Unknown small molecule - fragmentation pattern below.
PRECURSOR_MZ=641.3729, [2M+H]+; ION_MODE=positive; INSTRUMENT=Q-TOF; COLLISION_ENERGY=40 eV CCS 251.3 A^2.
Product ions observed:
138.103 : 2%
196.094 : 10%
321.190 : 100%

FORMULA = C14H23F3N4O
SMILES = CCCn1c(C)nnc1CN1CC(C(F)(F)F)OC(C)(C)C1
